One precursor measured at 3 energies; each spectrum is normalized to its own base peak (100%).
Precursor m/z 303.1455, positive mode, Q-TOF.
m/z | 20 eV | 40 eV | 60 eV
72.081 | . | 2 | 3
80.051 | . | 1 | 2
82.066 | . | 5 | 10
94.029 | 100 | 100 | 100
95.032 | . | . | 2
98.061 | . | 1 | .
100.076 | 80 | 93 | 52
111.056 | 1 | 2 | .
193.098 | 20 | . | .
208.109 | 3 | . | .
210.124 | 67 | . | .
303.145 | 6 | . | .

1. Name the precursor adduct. [M+H]+
2. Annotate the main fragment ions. 210.124 C10H16N3O2+, 193.098 C10H13N2O2+, 100.076 C5H10NO+, 94.029 C5H4NO+, 82.066 C5H8N+
3. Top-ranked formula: C15H18N4O3
4. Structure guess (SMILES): CC1OCCN(C(=O)c2ccc[nH]2)C1c1nc(C2CC2)no1
5. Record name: (2R,3S)-3-(3-cyclopropyl-1,2,4-oxadiazol-5-yl)-2-methyl-4-(1H-pyrrole-2-carbonyl)morpholine
